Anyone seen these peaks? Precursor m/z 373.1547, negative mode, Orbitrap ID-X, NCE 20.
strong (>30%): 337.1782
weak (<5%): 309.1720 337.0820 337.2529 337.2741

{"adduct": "[M+Cl]-", "neutral_mass": "338.1855", "candidate_formulas": "C18H22N6O (-0.6 ppm), C15H31O6P (-1.6 ppm), C17H26N2O5 (+3.3 ppm); 19 CHNOPSFCl formulas within 5 ppm", "formula": "C18H22N6O", "precursor_ion": "C18H22ClN6O-", "fragments": "337.1782 C18H21N6O-", "neutral_losses": "ClH (hydrogen chloride) to 337.1782", "smiles": "Cc1nnnn1-c1cccc(NC(=O)C(CC(C)C)n2cccc2)c1"}
